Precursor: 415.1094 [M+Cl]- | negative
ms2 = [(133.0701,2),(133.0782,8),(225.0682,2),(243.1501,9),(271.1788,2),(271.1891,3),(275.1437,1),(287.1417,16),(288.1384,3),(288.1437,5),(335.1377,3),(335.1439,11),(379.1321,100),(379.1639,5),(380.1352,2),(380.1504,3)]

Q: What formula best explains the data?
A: C18H24N2O5S
Q: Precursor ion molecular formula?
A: C18H24ClN2O5S-
Q: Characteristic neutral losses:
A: ClH (hydrogen chloride) to 379.1321
Q: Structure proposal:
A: Cc1ccc(NC(=O)C2CCCC(C(=O)O)C2)cc1N1CCCS1(=O)=O
Q: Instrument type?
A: Bruker timsTOF Pro 2
Q: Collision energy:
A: 20/40/60 eV combined
Q: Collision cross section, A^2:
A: 195.5
